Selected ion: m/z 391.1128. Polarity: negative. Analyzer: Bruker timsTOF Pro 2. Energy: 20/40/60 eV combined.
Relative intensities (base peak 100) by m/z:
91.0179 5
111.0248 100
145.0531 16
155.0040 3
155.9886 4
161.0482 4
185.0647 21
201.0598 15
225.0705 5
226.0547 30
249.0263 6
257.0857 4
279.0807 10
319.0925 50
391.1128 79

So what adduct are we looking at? [M-H]-. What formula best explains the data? C19H21FN2O4S. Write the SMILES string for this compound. CC(Oc1cccc(F)c1)C(=O)Nc1ccc(S(=O)(=O)N(C)C2CC2)cc1.
